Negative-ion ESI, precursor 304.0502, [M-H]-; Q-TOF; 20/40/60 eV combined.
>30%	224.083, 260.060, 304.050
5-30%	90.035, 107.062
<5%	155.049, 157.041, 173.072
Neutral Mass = 305.0567
Precursor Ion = C14H11ClN3O3-
Fragments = 260.060 C13H11ClN3O-; 224.083 C13H10N3O-; 107.062 C6H7N2-; 90.035 C6H4N-
Formula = C14H12ClN3O3
Smiles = c1(Cl)cc(NC(=O)c2cc(C3CC3)[nH]n2)cc(C(=O)O)c1
Name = 3-chloro-5-(5-cyclopropyl-1H-pyrazole-3-amido)benzoic acid
